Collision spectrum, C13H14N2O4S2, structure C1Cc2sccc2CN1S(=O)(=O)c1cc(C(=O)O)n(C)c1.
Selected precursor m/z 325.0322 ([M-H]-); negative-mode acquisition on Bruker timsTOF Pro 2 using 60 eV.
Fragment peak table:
strong (>30%): 141.996 [C5H4NO2S-] 78.035 [C5H4N-] 109.011 [C6H5S-] 80.050 [C5H6N-] 144.013 [C5H6NO2S-]
medium (5-30%): 94.029 [C5H4NO-] 63.962 [O2S-] 79.042 [C5H5N-] 143.006 [C5H5NO2S-] 159.024 77.965 [NO2S-] 136.022 [C7H6NS-]
Ion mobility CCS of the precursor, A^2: 238.6
